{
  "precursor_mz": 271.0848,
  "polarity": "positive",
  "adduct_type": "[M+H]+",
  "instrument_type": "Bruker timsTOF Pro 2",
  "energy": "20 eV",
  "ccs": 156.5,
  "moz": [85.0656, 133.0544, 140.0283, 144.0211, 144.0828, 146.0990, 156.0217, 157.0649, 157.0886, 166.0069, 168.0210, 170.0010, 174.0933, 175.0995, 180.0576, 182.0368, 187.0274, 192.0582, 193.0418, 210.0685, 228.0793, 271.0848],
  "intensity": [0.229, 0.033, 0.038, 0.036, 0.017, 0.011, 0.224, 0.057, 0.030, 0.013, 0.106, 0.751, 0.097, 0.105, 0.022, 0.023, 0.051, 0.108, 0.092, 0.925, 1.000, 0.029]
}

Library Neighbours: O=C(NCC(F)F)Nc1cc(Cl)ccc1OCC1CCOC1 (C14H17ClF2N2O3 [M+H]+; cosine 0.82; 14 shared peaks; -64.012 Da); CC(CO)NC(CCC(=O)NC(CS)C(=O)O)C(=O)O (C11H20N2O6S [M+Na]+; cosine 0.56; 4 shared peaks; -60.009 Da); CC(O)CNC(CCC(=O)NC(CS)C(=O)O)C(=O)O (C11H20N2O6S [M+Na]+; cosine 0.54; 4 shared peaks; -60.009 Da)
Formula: C12H15ClN2O3
Rdbe: 6
Smiles: C(Oc1ccc(Cl)cc1NC(N)=O)C1CCOC1
Name: {5-chloro-2-[(oxolan-3-yl)methoxy]phenyl}urea
